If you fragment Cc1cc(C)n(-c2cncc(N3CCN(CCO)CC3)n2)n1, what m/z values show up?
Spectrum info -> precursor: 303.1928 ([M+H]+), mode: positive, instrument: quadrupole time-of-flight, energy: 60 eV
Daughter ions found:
strong (>30%): 109.077 [C6H9N2+] 123.092 95.061 [C5H7N2+] 93.045 [C5H5N2+] 81.045 [C4H5N2+] 107.061
medium (5-30%): 80.050 [C5H6N+] 146.071 [C8H8N3+] 70.066 [C4H8N+] 121.064 132.057 [C7H6N3+] 136.088 [C7H10N3+]
